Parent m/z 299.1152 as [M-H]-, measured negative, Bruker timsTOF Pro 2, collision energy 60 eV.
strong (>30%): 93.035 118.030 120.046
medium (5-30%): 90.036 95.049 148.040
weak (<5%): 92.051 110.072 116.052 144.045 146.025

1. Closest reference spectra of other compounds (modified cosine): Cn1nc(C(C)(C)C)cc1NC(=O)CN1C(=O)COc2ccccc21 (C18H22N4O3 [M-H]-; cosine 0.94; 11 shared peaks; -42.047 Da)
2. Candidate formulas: C15H16N4O3 (+0.8 ppm), C13H21N2O4P (-4.7 ppm), C12H22F2O4S (+6.0 ppm), C11H22ClFN2O4 (-9.1 ppm); 37 CHNOPSFCl formulas within 10 ppm
3. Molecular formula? C15H16N4O3
4. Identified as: N-(1,3-dimethyl-1H-pyrazol-5-yl)-2-(3-oxo-3,4-dihydro-2H-1,4-benzoxazin-4-yl)acetamide
5. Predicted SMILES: Cc1cc(NC(=O)CN2C(=O)COc3ccccc32)n(C)n1
